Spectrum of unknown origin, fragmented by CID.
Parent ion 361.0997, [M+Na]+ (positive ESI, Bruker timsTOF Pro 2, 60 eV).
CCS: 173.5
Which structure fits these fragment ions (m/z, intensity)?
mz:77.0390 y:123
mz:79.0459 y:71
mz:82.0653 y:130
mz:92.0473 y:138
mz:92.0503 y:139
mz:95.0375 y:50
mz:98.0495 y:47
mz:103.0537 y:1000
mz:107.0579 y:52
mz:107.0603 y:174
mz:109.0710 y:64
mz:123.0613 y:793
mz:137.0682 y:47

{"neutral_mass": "338.1100", "precursor_ion": "C16H19FN2NaO3S+", "fragments": "123.0613 C8H8F+; 107.0603 C6H7N2+; 103.0537 C8H7+; 77.0390 C6H5+", "diagnostic_ions": "77.0390 = phenyl", "formula": "C16H19FN2O3S", "rdbe": "8", "groups": "methoxy; aniline nitrogen; sulfonamide; benzene ring; aryl fluoride", "smiles": "COc1cc(NC(C)c2ccccc2F)ccc1NS(C)(=O)=O"}
